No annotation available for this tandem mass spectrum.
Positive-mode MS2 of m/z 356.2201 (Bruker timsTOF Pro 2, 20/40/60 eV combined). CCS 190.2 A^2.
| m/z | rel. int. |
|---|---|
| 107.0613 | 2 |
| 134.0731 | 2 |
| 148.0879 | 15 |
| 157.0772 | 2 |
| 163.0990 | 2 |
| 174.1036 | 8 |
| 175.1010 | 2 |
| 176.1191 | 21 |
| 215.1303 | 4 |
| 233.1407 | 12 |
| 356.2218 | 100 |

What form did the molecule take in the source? [M+H]+. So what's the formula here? C18H25N7O. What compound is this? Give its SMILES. CCc1nccc(NC2CCN(c3nc(C(=O)NC)nc(C)c3C)C2)n1.
